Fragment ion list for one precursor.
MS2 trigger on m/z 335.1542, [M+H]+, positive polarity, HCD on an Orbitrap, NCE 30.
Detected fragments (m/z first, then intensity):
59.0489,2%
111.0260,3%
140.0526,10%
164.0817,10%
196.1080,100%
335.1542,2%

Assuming [M+H]+, subtracting the adduct gives 335.1542 - 1.0073 = 334.1469 Da for the neutral.
formula_candidates=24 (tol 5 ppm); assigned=C16H22N4O2S; error=+1.7 ppm; rdbe=8
Candidate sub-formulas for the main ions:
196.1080 C9H14N3O2+, loss of C7H9NS
164.0817 C8H10N3O+, loss of C8H13NOS
140.0526 C7H10NS+, loss of C9H13N3O2
111.0260 C6H7S+, loss of C10H16N4O2
Substructure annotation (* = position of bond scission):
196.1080 *C(=O)Nc1c(C)nn(CCOC)c1C
164.0817 *CCn1nc(C)c(NC(*)=O)c1C
140.0526 *N1CCc2sccc2C1
Pretty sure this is COCCn1nc(C)c(NC(=O)N2CCc3sccc3C2)c1C - formula checks out as C16H22N4O2S.
